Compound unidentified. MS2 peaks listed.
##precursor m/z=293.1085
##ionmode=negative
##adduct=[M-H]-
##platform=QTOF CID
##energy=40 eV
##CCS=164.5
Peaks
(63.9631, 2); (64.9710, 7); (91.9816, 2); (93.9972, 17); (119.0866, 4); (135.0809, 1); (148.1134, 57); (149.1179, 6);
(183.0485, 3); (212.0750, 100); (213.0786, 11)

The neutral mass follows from [M-H]- as 293.1085 + 1.0073 = 294.1158 Da.
Of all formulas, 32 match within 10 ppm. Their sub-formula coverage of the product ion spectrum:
C10H19FN4O3S -1.4 ppm, 100%
C13H18N4O2S +2.5 ppm, 100%
C11H23N2O3PS -3.1 ppm, 100%
C12H23ClN2O2S -3.7 ppm, 97%
C11H20FN2O4P +4.4 ppm, 96%
Tied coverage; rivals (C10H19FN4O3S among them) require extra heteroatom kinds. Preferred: C13H18N4O2S, +2.5 ppm, RDBE 7.
Main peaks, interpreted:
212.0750 C10H14NO2S-, loss of C3H3N3
183.0485 C9H11O2S-, loss of C4H6N4
119.0866 C9H11-, loss of C4H6N4O2S
93.9972 CH4NO2S-, loss of C12H13N3
64.9710 HO2S-, loss of C13H16N4
For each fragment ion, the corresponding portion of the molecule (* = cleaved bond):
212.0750 *N(C)S(=O)(=O)c1cccc(C(C)C)c1
183.0485 *S(=O)(=O)c1cccc(C(C)C)c1
119.0866 *c1cccc(C(C)C)c1
93.9972 *N(C)S(*)(=O)=O
Record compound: N-methyl-3-(propan-2-yl)-N-[(4H-1,2,4-triazol-3-yl)methyl]benzene-1-sulfonamide [C13H18N4O2S] CC(C)c1cccc(S(=O)(=O)N(C)Cc2nnc[nH]2)c1
Alternative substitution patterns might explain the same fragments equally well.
